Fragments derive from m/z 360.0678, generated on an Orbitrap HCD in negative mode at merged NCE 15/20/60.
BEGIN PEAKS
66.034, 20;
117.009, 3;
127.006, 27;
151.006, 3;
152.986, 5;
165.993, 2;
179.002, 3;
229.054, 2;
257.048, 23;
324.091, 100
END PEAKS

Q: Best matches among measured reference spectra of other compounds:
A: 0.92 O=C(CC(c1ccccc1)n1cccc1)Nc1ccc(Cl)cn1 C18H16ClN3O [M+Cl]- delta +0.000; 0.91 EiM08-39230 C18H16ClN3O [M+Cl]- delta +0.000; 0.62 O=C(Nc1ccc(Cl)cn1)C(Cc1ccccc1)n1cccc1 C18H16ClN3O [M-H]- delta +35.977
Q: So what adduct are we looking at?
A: [M+Cl]-
Q: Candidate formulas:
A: C18H16ClN3O (+0.6 ppm), C8H14ClF2N9O (+1.9 ppm), C10H20ClN5O3S (+2.6 ppm), C16H12FN5O2 (+2.8 ppm), C16H20FNOS2 (+4.2 ppm); 29 CHNOPSFCl formulas within 5 ppm
Q: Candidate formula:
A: C18H16ClN3O
Q: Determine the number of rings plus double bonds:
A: 12
Q: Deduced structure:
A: O=C(Nc1ccc(Cl)nc1)C(Cc1ccccc1)n1cccc1
